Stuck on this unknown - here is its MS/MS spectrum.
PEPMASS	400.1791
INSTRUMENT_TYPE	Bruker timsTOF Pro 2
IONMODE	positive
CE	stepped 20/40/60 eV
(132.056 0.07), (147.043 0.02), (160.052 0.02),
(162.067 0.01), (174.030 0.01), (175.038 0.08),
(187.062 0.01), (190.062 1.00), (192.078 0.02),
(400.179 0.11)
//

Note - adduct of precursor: [M+H]+
What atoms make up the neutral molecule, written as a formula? C20H22FN5O3
What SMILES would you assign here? c1(N2CCN(C(=O)c3cnc4c(cnn4C)c3OC)CC2)ccc(F)c(OC)c1
